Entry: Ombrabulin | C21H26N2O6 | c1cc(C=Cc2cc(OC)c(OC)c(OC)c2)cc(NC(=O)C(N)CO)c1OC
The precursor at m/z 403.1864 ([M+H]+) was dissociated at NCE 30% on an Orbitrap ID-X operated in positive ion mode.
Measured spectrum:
316.1543 , 100;
148.0753 , 41;
60.0440 , 38;
285.1362 , 15;
162.0909 , 10;
301.1315 , 5;
284.1284 , 5;
150.0909 , 4;
253.1096 , 3;
136.0753 , 2
